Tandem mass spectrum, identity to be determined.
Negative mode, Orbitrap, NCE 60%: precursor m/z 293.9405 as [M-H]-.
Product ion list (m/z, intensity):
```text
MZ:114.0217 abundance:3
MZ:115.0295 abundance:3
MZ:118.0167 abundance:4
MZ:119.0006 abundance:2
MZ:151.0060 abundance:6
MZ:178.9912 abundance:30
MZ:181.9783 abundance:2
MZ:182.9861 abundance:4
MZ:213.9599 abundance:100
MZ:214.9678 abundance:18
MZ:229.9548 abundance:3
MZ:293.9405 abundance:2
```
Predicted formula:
C7H6ClN3O4S2
Which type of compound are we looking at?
Thiadiazines / Benzothiadiazines
Identify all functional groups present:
aniline nitrogen; sulfonamide; benzene ring; aryl chloride
Structural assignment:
NS(=O)(=O)c1cc2c(cc1Cl)NC=NS2(=O)=O
Identify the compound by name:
chlorothiazide
